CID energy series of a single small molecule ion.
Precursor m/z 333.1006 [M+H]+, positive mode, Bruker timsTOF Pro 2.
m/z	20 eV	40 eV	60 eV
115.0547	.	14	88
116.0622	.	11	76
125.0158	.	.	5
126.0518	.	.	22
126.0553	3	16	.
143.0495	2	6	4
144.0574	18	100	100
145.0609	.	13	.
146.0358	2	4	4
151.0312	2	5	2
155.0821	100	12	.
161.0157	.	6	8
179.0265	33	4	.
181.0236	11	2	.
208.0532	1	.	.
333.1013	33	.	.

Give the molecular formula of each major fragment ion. 179.0265 C10H8ClO+; 155.0821 C7H11N2O2+; 126.0553 C6H8NO2+; 116.0622 C9H8+; 115.0547 C9H7+. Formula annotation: C17H17ClN2O3. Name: rac-(3-{1-[(1R,2R)-2-(3-chlorophenyl)cyclopropanecarbonyl]azetidin-3-yl}-1,2-oxazol-5-yl)methanol. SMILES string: O=C(C1CC1c1cccc(Cl)c1)N1CC(c2cc(CO)on2)C1.
